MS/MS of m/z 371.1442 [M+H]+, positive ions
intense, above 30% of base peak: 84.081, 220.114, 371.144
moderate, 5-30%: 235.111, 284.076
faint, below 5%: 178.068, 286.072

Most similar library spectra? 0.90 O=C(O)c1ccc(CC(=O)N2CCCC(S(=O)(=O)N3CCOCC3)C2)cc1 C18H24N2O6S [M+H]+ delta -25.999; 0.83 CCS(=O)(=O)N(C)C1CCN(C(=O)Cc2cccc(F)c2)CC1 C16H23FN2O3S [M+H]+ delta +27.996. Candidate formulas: C17H23FN2O4S (+1.8 ppm), C15H25F2O6P (+3.4 ppm), C15H22F4N2O2S (+8.4 ppm), C18H14N10 (-9.1 ppm), C20H17F3N4 (-9.7 ppm); 105 CHNOPSFCl formulas within 10 ppm. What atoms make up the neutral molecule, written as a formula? C17H23FN2O4S. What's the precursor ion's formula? C17H24FN2O4S+. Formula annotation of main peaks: 284.076 C13H15FNO3S+, 220.114 C13H15FNO+, 84.081 C5H10N+. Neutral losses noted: C4H9NO (morpholine) to 284.076. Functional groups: amide; sulfonamide; benzene ring; piperidine; morpholine; aryl fluoride. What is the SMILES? O=C(Cc1cccc(F)c1)N1CCCC(S(=O)(=O)N2CCOCC2)C1. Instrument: Bruker timsTOF Pro 2. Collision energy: 20 eV. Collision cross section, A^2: 181.7.
